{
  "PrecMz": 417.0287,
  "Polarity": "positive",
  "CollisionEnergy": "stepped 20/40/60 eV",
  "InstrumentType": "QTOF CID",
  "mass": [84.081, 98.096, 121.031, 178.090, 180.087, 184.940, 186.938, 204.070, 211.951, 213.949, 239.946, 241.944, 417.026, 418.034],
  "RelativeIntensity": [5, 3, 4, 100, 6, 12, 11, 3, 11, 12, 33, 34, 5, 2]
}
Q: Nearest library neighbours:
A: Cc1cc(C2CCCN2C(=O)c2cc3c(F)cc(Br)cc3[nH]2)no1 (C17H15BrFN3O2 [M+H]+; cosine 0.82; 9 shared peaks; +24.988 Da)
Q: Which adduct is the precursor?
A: [M+H]+
Q: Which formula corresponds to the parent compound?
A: C16H18BrFN2O3S
Q: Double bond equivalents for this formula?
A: 8
Q: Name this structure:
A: 6-bromo-N-cyclopropyl-4-fluoro-N-(1-methanesulfonylpropan-2-yl)-1H-indole-2-carboxamide
Q: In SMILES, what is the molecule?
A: CC(CS(C)(=O)=O)N(C(=O)c1cc2c(F)cc(Br)cc2[nH]1)C1CC1
